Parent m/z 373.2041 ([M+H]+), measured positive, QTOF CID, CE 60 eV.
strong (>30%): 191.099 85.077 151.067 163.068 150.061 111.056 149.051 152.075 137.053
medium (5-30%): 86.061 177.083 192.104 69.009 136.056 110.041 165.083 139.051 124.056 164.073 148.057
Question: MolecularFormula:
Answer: C20H25FN4O2
Question: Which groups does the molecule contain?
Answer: amide, aniline nitrogen, benzene ring, aryl fluoride
Question: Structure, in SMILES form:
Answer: CCCc1noc(CCCC(=O)N2CCN(C3CC3)c3ccc(F)cc32)n1
